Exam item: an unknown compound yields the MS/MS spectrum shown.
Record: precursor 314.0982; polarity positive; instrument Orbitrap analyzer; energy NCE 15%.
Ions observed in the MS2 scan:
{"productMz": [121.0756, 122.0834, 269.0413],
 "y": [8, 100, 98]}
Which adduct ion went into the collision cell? [M+H]+
State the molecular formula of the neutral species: C13H19N3O2S2
SMILES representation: CN(C)C(CNS(=O)(=O)c1cccs1)c1cccn1C
